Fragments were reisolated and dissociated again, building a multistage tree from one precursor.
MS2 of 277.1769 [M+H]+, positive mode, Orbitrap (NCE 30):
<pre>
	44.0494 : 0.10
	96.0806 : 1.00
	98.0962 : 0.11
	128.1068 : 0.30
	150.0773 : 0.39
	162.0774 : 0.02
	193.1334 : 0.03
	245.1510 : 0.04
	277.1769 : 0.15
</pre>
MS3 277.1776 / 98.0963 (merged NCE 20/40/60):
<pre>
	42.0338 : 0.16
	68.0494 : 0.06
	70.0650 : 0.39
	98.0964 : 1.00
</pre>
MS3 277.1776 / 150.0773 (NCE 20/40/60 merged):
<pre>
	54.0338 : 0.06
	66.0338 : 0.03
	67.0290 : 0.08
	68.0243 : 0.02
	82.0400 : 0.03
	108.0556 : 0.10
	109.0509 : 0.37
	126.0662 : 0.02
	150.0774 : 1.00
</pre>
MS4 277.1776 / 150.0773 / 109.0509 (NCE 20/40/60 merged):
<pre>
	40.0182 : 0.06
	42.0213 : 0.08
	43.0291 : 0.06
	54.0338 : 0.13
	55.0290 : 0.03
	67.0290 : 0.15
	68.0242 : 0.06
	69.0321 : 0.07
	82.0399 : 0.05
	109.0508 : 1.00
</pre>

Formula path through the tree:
C13H21N6O+, minus C7H9N5O gives C6H12N+
C13H21N6O+, minus C7H13NO gives C6H8N5+, minus C2H3N gives C4H5N4+
1. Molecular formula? C13H20N6O
2. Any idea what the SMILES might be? COCC1(CNc2cc(C)nc3ncnn23)CCCN1
